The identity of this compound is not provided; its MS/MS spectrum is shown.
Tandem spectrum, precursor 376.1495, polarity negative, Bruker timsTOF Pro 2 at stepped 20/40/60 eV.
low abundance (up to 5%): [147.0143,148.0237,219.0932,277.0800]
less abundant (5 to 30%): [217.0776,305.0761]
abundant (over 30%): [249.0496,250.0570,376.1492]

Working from [M-H]-: M = 376.1495 + 1.0073 = 377.1568 Da.
Formula: C22H23N3OS, +1.6 ppm, RDBE 13 (one of 93 candidates at 10 ppm).
So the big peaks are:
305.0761 C18H13N2OS-, loss of pyrrolidine (C4H9N)
277.0800 C17H13N2S-, loss of C5H9NO
250.0570 C15H10N2S-, loss of C7H12NO
249.0496 C15H9N2S-, loss of C7H13NO
219.0932 C15H11N2-, loss of C7H11NOS
217.0776 C15H9N2-, loss of C7H13NOS
Cleavage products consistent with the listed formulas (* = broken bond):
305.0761 *C(=O)C(C)Sc1nc(-c2ccccc2)c(-c2ccccc2)[nH]1
277.0800 *C(C)Sc1nc(-c2ccccc2)c(-c2ccccc2)[nH]1
250.0570 *Sc1nc(-c2ccccc2)c(-c2ccccc2)[nH]1
249.0496 *Sc1nc(-c2ccccc2)c(-c2ccccc2)[nH]1
Conclusion: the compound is CC(Sc1nc(-c2ccccc2)c(-c2ccccc2)[nH]1)C(=O)N1CCCC1, formula C22H23N3OS.
